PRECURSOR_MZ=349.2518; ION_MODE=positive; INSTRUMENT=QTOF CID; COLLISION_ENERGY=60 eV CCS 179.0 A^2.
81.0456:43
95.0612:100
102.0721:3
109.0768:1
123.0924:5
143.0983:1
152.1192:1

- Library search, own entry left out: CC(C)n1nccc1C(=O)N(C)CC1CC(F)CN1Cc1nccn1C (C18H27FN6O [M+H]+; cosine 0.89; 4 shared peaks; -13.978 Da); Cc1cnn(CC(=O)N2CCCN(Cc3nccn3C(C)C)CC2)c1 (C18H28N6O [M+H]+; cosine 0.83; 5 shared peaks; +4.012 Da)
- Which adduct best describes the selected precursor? [M+H]+
- Candidate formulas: C15H30F2N6O (-1.1 ppm), C18H29FN6 (+2.2 ppm), C13H32N8OS (+7.3 ppm); 15 CHNOPSFCl formulas within 10 ppm
- Assigned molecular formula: C18H29FN6
- Which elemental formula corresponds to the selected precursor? C18H30FN6+
- Top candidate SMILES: CC(C)n1ccnc1CN(C)CC1CC(F)CN1Cc1ccnn1C
